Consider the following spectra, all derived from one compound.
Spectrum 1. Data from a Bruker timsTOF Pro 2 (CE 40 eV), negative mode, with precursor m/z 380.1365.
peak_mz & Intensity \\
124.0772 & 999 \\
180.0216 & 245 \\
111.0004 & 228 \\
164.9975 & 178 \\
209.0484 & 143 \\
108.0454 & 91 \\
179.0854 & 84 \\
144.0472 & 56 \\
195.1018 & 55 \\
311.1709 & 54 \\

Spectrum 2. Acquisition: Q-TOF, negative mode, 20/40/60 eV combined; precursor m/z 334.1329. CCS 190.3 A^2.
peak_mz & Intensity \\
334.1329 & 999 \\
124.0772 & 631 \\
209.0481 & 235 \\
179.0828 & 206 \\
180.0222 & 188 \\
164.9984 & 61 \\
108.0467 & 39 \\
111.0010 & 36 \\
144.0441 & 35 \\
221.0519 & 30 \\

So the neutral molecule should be 335.1383 from 380.1365 as [M+HCOO]-, 335.1402 from 334.1329 as [M-H]-.
1. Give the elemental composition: C17H22ClN3O2
2. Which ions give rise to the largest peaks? from the [M+HCOO]- precursor, 209.0484 C10H10ClN2O-, 180.0216 C9H7ClNO-, 124.0772 C7H10NO-, 111.0004 C6H4Cl-, 108.0454 C6H6NO-
3. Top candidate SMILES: CC(NC(=O)NCc1nc(C(C)(C)C)co1)c1ccc(Cl)cc1
